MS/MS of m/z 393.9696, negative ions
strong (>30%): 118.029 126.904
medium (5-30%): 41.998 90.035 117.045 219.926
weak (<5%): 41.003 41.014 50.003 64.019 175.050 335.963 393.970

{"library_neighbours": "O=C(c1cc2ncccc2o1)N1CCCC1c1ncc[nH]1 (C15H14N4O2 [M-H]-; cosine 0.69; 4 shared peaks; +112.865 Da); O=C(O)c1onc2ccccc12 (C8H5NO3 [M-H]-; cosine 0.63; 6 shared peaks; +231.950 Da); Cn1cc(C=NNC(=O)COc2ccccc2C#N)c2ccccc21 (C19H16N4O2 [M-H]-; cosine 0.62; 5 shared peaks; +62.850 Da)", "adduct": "[M-H]-", "formula": "C14H10IN3O3", "fragments": "219.926 C5H3INO-, 126.904 I-, 118.029 C7H4NO-", "diagnostic_ions": "126.904 = iodide, 41.998 = cyanate", "smiles": "N#Cc1ccccc1OCC(=O)NN=Cc1ccc(I)o1", "instrument": "Orbitrap ID-X, MSn scans merged into one pseudo-MS2", "collision_energy": "NCE 15/20/40/60 merged"}
